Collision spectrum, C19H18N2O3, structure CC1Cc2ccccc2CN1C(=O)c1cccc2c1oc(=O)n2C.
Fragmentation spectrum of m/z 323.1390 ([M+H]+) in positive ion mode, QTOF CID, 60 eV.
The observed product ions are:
• 120.0452 → 100
• 91.0549 → 71
• 176.0351 → 45
• 92.0501 → 18
• 116.0627 → 18
• 148.0399 → 16
• 65.0389 → 14
• 115.0548 → 13
• 93.0344 → 9
• 129.0702 → 8
• 131.0863 → 7
• 128.0629 → 6
• 161.0116 → 3
• 103.0552 → 2
CCS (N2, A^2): 176.2
